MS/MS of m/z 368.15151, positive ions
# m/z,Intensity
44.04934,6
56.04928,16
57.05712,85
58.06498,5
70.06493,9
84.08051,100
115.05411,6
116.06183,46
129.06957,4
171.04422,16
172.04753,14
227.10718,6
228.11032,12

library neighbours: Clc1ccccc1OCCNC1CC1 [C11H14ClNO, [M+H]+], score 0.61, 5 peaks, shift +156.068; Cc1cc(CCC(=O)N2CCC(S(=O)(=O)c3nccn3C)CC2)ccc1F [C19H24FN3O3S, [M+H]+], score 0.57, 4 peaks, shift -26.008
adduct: [M+H]+
neutral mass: 367.1451
formula: C21H22ClN3O
precursor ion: C21H23ClN3O+
fragments: 116.06183 C9H8+, 84.08051 C5H10N+, 70.06493 C4H8N+, 57.05712 C3H7N+, 56.04928 C3H6N+
diagnostic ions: 84.08051 = tetrahydropyridinium (piperidine type)
smiles: N#Cc1ccc(OC2c3ccccc3CC2N2CCCC(N)C2)c(Cl)c1
instrument: Orbitrap ID-X
collision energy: 60% (normalized)
